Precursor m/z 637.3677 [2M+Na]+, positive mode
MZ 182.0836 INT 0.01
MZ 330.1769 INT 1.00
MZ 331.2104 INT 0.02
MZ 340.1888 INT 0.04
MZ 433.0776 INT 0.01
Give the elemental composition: C16H25N3O3. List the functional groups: amide; methoxy; pyrrolidine; pyrazole. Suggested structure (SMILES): COCC1CC(OC)CN1C(=O)Cc1n[nH]c2c1CCCC2. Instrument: Bruker timsTOF Pro 2. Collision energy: 20 eV. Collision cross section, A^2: 247.5.
